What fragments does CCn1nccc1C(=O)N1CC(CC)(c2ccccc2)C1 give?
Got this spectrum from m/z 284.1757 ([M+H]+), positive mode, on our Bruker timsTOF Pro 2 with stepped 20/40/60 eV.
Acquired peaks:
91.0547	19	C7H7+
95.0245	59	C4H3N2O+
105.0706	2	C8H9+
112.0511	2
115.0551	3	C9H7+
117.0707	6	C9H9+
124.0514	4	C5H6N3O+
130.0782	3	C10H10+
145.1021	13	C11H13+
152.0827	4	C7H10N3O+
162.1287	2	C11H16N+
256.1449	25	C15H18N3O+
284.1767	100	C17H22N3O+
